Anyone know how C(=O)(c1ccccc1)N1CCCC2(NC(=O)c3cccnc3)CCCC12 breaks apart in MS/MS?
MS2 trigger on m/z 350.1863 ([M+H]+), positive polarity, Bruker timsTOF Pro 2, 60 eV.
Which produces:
77.0391=100; 79.0549=6; 91.0548=2; 96.0814=4; 105.0339=96; 124.1128=5
